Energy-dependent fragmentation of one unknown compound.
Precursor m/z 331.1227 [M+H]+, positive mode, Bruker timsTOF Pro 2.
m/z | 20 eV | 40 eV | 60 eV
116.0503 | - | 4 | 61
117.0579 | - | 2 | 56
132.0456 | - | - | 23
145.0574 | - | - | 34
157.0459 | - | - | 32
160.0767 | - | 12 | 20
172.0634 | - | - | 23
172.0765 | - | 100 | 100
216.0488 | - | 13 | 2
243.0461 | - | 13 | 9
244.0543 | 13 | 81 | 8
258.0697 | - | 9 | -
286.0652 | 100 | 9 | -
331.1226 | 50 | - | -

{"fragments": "286.0652 C14H12N3O2S+, 244.0543 C12H10N3OS+", "formula": "C16H18N4O2S", "smiles": "CCNC(=O)CSc1nnc2cc(C)c3ccc(OC)cc3n12"}
